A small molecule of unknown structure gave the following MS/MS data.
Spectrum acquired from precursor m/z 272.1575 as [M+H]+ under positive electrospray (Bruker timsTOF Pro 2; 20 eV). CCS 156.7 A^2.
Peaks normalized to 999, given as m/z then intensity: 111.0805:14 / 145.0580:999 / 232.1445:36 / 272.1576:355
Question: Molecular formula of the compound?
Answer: C13H19F2N3O
Question: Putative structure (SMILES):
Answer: Cn1cc(CNC2CC3OCCCC23)c(C(F)F)n1
